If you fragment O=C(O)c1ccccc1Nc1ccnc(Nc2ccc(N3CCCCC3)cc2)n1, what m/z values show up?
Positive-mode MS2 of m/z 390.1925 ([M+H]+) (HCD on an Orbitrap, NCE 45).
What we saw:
120.0444 4
160.1122 21
161.1199 44
170.0715 5
175.1232 8
176.1310 15
185.1075 3
186.0663 3
287.0929 2
303.1118 3
316.1197 3
331.1552 2
343.1786 2
344.1874 2
345.1709 19
371.1714 2
372.1816 100
390.1924 8
